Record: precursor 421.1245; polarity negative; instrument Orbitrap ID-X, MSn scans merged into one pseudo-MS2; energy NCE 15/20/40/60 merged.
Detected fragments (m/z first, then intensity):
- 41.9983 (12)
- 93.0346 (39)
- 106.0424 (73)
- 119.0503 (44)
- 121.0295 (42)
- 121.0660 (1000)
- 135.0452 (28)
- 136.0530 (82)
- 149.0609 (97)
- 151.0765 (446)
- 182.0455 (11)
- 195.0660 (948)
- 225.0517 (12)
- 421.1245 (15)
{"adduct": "[M-H]-", "formula": "C19H22N2O9", "precursor_ion": "C19H21N2O9-", "class": "Nucleosides, nucleotides, and analogues > Pyrimidine nucleosides", "groups": "ester, alcohol, methoxy, benzene ring, pyrimidine", "smiles": "COc1cc(C)c(C(=O)OC2C(O)C(CO)OC2n2ccc(=O)[nH]c2=O)c(OC)c1", "name": "kipukasin E"}
